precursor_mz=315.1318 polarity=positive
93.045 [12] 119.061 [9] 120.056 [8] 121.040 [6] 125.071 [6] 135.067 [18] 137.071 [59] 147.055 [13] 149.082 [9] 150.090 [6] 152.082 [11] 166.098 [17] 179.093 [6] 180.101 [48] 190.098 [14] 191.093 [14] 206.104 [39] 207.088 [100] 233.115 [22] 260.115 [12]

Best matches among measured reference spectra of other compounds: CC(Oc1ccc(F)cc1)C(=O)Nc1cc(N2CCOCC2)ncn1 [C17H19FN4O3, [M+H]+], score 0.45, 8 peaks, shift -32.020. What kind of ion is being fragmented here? [M+H]+. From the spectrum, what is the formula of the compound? C13H14N8O2. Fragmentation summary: 206.104 C9H12N5O+, 166.098 C8H12N3O+, 135.067 C6H7N4+. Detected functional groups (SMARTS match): morpholine, pyrazole, pyrimidine. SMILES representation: O1CCN(c2cc(-n3[nH]cc(-n4ccnn4)c3=O)ncn2)CC1. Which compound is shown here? Molidustat. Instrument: Orbitrap ID-X. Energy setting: NCE 60.
